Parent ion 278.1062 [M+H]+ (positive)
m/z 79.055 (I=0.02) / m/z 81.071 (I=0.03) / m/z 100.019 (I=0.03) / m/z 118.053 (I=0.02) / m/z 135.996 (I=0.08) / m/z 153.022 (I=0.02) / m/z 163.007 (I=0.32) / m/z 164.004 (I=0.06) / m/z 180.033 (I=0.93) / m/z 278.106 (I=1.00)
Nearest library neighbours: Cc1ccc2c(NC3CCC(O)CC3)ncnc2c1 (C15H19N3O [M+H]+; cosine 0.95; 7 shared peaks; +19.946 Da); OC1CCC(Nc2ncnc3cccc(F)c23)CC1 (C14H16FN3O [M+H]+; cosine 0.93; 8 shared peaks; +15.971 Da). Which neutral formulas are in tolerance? C10H17FN3O3P (-0.8 ppm), C14H16ClN3O (+2.6 ppm), C12H12FN5O2 (+5.1 ppm), C7H13ClFN9 (+8.2 ppm), C11H16FNO6 (+10.0 ppm); 28 CHNOPSFCl formulas within 10 ppm. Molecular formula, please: C14H16ClN3O. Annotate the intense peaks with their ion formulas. 180.033 C8H7ClN3+, 163.007 C8H4ClN2+. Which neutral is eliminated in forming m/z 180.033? C6H10O. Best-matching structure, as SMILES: OC1CCC(Nc2ncnc3cc(Cl)ccc23)CC1. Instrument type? Bruker timsTOF Pro 2. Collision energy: stepped 20/40/60 eV. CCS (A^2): 166.1.
